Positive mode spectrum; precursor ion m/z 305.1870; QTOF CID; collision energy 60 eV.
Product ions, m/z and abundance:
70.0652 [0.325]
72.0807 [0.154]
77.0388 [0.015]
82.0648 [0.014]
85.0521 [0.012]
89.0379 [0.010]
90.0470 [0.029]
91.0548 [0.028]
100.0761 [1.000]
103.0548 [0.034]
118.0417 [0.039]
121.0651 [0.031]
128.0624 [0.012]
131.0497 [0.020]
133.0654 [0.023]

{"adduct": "[M+H]+", "formula": "C17H24N2O3", "smiles": "COc1cccc(C2(CNC(=O)C3COCCN3C)CC2)c1"}
